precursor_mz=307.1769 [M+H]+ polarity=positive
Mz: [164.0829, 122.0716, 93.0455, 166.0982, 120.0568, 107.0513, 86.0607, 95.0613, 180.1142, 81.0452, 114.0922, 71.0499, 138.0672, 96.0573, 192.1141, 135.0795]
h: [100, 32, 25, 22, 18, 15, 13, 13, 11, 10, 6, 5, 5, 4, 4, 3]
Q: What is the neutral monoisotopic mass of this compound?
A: 306.1692
Q: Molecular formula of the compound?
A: C15H22N4O3
Q: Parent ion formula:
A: C15H23N4O3+
Q: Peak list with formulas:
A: 166.0982 C8H12N3O+, 164.0829 C8H10N3O+, 122.0716 C6H8N3+
Q: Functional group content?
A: amide; morpholine; pyrimidine
Q: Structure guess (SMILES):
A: CCOC1(C)CC1NC(=O)c1ccnc(N2CCOCC2)n1
Q: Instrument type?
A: Bruker timsTOF Pro 2
Q: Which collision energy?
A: 40 eV
Q: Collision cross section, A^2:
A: 176.8
